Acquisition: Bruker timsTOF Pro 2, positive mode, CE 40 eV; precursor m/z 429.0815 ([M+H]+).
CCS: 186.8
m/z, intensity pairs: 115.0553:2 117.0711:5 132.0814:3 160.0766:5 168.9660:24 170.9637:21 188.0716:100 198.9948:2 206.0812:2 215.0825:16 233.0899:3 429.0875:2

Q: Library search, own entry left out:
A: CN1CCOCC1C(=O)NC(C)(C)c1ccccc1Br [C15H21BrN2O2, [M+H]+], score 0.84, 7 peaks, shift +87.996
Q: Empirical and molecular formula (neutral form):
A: C21H21BrN2O3
Q: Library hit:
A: N-[1-(2-bromophenyl)propan-2-yl]-8-methoxy-3-methyl-4-oxo-1,4-dihydroquinoline-2-carboxamide
Q: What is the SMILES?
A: COc1cccc2c(=O)c(C)c(C(=O)NC(C)Cc3ccccc3Br)[nH]c12
